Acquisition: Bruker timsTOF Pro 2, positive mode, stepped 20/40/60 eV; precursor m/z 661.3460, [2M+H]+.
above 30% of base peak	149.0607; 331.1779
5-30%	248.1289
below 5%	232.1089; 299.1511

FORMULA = C17H22N4O3
FRAGMENTS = 331.1779 C17H23N4O3+; 299.1511 C16H19N4O2+; 248.1289 C14H18NO3+; 149.0607 C9H9O2+
SMILES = COCc1cccc(C(=O)N2CC(OC)CC2c2nncn2C)c1
